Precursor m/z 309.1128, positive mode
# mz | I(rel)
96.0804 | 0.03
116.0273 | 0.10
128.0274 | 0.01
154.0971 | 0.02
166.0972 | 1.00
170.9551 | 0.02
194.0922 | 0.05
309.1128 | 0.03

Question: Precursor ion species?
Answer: [M+H]+
Question: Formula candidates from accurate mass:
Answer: C12H16N6O2S (-0.1 ppm), C14H19F3O2S (-0.9 ppm), C8H19ClF2N4O4 (-2.5 ppm), C6H19Cl2FN8O (+4.0 ppm); 25 CHNOPSFCl formulas within 5 ppm
Question: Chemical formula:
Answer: C12H16N6O2S
Question: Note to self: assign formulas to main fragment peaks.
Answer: 194.0922 C9H12N3O2+, 166.0972 C8H12N3O+, 116.0273 C3H6N3S+
Question: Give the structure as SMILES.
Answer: C(=O)(Cn1nc2n(c1=O)CCCCC2)Nc1nnc(C)s1
Question: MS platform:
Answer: Orbitrap ID-X
Question: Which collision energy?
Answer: NCE 30
